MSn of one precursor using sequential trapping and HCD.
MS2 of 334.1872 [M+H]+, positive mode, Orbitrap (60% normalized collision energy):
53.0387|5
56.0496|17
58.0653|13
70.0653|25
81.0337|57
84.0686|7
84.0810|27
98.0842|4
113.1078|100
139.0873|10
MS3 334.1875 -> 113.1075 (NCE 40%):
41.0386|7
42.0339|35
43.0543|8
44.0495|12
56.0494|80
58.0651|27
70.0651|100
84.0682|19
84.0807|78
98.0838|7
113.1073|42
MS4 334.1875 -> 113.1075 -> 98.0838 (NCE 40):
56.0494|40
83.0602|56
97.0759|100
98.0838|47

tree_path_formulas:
C16H24N5O3+ -(C10H11N3O3)-> C6H13N2+ -(CH3)-> C5H10N2+
1. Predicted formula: C16H23N5O3
2. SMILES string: CCc1noc(C(C)N2CCN(C(=O)NCc3ccco3)CC2)n1
